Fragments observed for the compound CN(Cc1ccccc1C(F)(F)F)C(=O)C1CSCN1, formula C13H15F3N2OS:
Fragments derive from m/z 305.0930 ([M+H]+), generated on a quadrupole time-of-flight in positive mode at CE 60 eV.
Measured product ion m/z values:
88.022 , 100 / 159.042 , 96 / 109.045 , 60
150.072 , 13 / 119.030 , 6 / 90.017 , 5
139.036 , 4 / 83.029 , 2 / 141.051 , 2
